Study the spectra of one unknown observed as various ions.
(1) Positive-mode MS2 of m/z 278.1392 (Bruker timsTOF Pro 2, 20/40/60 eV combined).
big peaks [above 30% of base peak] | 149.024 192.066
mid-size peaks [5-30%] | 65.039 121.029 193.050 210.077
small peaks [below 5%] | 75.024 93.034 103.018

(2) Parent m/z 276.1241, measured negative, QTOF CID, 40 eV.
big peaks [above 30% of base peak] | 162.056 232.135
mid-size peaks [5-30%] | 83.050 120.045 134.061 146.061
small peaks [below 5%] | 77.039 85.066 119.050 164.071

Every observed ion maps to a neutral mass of 277.1319 from 278.1392 as [M+H]+; 277.1314 from 276.1241 as [M-H]-.
{"formula": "C15H19NO4", "fragments": "from the [M+H]+ precursor, 210.077 C10H12NO4+, 193.050 C10H9O4+, 192.066 C10H10NO3+, 149.024 C8H5O3+, 121.029 C7H5O2+", "name": "4-{[2-(cyclopentyloxy)ethyl]carbamoyl}benzoic acid", "smiles": "O=C(O)c1ccc(C(=O)NCCOC2CCCC2)cc1"}
